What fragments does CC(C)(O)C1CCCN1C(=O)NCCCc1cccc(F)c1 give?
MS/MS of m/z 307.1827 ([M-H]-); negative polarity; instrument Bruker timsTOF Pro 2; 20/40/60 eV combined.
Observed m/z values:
mass = [112.0761, 126.0914, 128.1075, 178.0669, 249.1401, 307.1825];
int = [36, 9, 37, 28, 45, 100];
assignment = ["C6H10NO-", "C7H12NO-", "C7H14NO-", "C10H9FNO-", "", "C17H24FN2O2-"]
